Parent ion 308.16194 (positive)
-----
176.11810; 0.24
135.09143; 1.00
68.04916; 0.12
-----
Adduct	[M+H]+
Candidate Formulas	C16H17N7 (+0.4 ppm), C18H20F3N (-0.4 ppm), C14H26ClNO4 (-1.2 ppm), C15H27ClFNS (+3.2 ppm), C15H21F4NO (-4.1 ppm); 11 CHNOPSFCl formulas within 5 ppm
Formula	C16H17N7
Precursor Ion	C16H18N7+
Smiles	CN(c1ccnc(C2CC2)n1)C1CN(c2nccnc2C#N)C1
Instrument	Orbitrap ID-X
Collision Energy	NCE 60%
